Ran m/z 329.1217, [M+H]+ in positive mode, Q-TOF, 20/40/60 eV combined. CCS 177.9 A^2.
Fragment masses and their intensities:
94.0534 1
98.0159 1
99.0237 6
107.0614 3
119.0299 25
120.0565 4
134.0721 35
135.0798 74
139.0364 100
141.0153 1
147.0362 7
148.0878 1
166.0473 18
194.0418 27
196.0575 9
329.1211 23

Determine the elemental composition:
C17H14F2N4O
2D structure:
Fc1ccc(-c2nc(CN3CCc4cncnc4C3)co2)cc1F
